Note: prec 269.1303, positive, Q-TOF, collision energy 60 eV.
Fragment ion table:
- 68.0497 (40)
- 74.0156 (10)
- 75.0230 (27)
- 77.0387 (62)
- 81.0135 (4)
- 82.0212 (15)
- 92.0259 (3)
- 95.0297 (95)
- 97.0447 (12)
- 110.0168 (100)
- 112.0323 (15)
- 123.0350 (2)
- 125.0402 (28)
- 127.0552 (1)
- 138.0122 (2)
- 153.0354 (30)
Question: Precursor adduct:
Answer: [M+H]+
Question: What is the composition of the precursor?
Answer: C13H18FN2O3+
Question: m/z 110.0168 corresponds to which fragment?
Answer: C6H3FO+
Question: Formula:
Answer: C13H17FN2O3
Question: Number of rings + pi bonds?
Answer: 6
Question: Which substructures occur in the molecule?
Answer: amide; methoxy; secondary amine; benzene ring; pyrrolidine; aryl fluoride
Question: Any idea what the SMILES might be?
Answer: COc1cccc(C(=O)NC2CNCC2OC)c1F
